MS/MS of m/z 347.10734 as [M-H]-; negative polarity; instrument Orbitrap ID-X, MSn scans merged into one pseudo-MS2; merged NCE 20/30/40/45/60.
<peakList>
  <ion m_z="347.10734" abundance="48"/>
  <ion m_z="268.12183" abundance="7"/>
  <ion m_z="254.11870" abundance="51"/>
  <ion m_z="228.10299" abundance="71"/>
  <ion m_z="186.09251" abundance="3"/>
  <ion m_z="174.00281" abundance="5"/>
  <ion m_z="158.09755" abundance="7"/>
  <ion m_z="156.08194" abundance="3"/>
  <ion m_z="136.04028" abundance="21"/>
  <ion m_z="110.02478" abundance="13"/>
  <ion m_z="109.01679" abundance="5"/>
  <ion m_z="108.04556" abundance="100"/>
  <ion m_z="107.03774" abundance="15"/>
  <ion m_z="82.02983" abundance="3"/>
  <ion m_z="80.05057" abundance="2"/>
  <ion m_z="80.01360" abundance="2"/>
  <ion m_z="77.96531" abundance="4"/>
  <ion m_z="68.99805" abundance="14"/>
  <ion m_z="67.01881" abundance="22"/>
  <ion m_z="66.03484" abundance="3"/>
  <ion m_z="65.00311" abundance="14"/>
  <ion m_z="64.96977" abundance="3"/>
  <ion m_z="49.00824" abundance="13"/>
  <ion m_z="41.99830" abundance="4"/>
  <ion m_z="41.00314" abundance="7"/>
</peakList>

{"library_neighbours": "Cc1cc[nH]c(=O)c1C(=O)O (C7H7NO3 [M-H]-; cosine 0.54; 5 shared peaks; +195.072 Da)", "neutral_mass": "348.1144", "formula": "C17H20N2O4S", "fragments": "254.11870 C16H16NO2-; 228.10299 C14H14NO2-; 136.04028 C7H6NO2-; 108.04556 C6H6NO-; 107.03774 C6H5NO-; 67.01881 C4H3O-; 65.00311 C4HO-; 49.00824 C4H-", "rdbe": "9", "smiles": "CNS(=O)(=O)c1cc(C(=O)N2CCC(c3ccccc3C)C2)co1"}
